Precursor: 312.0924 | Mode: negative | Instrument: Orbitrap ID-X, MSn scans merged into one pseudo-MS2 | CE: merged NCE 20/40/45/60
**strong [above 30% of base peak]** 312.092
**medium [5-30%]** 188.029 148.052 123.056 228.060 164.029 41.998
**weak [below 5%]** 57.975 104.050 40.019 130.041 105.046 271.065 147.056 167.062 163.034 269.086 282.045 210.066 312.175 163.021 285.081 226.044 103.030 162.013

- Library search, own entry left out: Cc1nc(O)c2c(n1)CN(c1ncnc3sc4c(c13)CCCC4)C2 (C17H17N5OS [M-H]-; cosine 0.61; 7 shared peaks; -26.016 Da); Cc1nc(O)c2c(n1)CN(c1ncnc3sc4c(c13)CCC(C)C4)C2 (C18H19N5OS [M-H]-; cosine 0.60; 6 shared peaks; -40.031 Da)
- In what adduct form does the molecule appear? [M-H]-
- Formula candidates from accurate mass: C15H15N5OS (-0.2 ppm), C7H16F5N5OS (+0.3 ppm), C10H19NO10 (-3.9 ppm), C10H10F3N9 (-4.6 ppm), C13H22Cl2FNO2 (-4.7 ppm); 22 CHNOPSFCl formulas within 5 ppm
- Identify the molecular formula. C15H15N5OS
- Tentative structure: Cc1nc2c(c(=O)[nH]1)CN(c1ncnc3sc(C)c(C)c13)C2
